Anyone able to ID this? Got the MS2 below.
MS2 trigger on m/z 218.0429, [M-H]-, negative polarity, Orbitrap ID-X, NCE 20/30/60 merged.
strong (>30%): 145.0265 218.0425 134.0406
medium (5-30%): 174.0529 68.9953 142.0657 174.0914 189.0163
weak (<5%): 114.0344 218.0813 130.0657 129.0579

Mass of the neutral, [M-H]- basis: 218.0429 + 1.0073 = 219.0502 Da
How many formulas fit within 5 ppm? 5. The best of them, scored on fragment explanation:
C7H5N7O2 -1.4 ppm, 66%
C9H8F3NO2 -2.5 ppm, 90%
C12H7F2NO +2.8 ppm, 22%
Second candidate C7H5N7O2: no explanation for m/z 134.0406. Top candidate C9H8F3NO2: C8H5FN-.
Formula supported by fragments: C9H8F3NO2, -2.5 ppm, RDBE 5.
The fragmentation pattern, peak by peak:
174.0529 C8H7F3N-, loss of carbon dioxide (CO2)
145.0265 C7H4F3-, loss of C2H3NO2
134.0406 C8H5FN-, loss of CH2F2O2
114.0344 C8H4N-, loss of CH3F3O2
68.9953 CF3-, loss of C8H7NO2
For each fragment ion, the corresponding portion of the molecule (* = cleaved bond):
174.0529 *CNc1ccccc1C(F)(F)F
145.0265 *c1ccccc1C(F)(F)F
68.9953 *C(F)(F)F
Everything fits O=C(O)CNc1ccccc1C(F)(F)F, a C9H8F3NO2 molecule.
